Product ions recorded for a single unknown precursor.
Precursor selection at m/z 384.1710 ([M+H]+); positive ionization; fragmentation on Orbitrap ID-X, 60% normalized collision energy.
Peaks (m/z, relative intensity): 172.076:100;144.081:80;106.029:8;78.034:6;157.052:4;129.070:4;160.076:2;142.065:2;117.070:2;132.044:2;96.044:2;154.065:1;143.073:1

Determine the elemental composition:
C24H21N3O2
Molecular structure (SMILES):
Cc1ccccc1N(Cc1cc2cccc(C)c2[nH]c1=O)C(=O)c1cccnc1
Exam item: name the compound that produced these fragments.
N-[(2-hydroxy-8-methyl-3-quinolinyl)methyl]-N-(2-methylphenyl)nicotinamide
